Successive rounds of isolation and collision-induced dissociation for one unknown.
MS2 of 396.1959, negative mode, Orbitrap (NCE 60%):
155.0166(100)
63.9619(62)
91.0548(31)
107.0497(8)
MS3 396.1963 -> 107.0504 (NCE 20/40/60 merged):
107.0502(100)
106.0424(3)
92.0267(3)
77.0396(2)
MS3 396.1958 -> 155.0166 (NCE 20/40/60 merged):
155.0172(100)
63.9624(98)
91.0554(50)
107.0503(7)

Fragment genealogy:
C19H30N3O4S- -(C12H23N3O3S)-> C7H7O-
C19H30N3O4S- -(C12H23N3O2)-> C7H7O2S-
ADDUCT: [M-H]-
FORMULA: C19H31N3O4S
SMILES: Cc1ccc(S(=O)(=O)NC(C(=O)NCC2(C)CCN(C)CC2)C(C)O)cc1
